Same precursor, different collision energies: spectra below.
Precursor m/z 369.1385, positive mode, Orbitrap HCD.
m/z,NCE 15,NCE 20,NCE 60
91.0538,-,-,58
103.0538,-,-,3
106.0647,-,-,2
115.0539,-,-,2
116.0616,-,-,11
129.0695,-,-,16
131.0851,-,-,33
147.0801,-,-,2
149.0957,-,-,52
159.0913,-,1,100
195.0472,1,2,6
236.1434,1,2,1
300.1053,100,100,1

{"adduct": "[M+H]+", "formula": "C19H20N4O2S", "smiles": "O=S(=O)(Nc1ccc(Cn2cncn2)cc1)c1ccc2c(c1)CCCC2", "name": "N-{4-[(1H-1,2,4-TRIAZOL-1-YL)METHYL]PHENYL}-5,6,7,8-TETRAHYDRONAPHTHALENE-2-SULFONAMIDE"}
